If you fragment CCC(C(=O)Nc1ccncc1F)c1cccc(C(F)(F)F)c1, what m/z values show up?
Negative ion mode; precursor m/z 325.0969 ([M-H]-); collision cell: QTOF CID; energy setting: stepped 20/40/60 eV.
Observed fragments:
1) 111.0361,0.03
2) 145.0288,0.07
3) 147.0614,0.04
4) 167.0677,0.04
5) 171.0427,0.30
6) 185.0583,0.05
7) 187.0740,1.00
8) 305.0915,0.28
9) 325.0971,0.83
